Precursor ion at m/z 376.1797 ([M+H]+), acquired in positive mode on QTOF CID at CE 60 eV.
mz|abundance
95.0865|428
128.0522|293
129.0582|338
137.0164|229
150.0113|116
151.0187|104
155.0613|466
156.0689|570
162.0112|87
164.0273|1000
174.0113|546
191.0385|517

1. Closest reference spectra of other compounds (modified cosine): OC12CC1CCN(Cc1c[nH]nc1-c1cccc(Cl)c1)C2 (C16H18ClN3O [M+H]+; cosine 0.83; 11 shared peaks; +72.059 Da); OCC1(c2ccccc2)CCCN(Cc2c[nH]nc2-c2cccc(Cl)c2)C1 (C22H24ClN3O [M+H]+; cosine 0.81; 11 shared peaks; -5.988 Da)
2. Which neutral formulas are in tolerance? C14H30FNO7S (-0.7 ppm), C17H29NO6S (+2.3 ppm), C20H26ClN3O2 (+2.8 ppm), C13H29NO11 (-4.4 ppm), C15H26ClF4N3O (+6.3 ppm); 71 CHNOPSFCl formulas within 10 ppm
3. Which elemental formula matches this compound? C20H26ClN3O2
4. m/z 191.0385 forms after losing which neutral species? C10H19NO2
5. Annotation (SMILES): CCN(Cc1c[nH]nc1-c1cccc(Cl)c1)CC1CCC(C(=O)O)CC1
